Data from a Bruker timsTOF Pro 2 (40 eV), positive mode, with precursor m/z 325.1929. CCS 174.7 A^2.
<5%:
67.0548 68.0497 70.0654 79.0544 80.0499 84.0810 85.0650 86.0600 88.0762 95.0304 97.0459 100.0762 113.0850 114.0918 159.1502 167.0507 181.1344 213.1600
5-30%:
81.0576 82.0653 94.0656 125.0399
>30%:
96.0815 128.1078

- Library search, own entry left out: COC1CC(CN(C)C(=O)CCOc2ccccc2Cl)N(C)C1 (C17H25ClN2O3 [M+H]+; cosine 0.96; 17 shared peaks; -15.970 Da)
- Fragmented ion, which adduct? [M+H]+
- Formulas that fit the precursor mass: C12H29ClN6S (-2.1 ppm), C17H25FN2O3 (+2.2 ppm), C17H28N2O2S (-4.7 ppm), C10H28N8S2 (-6.8 ppm), C12H23F3N6O (-9.0 ppm); 27 CHNOPSFCl formulas within 10 ppm
- Formula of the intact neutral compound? C17H25FN2O3
- Top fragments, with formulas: 128.1078 C7H14NO+, 96.0815 C6H10N+, 94.0656 C6H8N+
- Class-specific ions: 70.0654 = pyrrolinium (proline/pyrrolidine immonium)
- Report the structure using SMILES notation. COC1CC(CN(C)C(=O)CCOc2ccc(F)cc2)N(C)C1
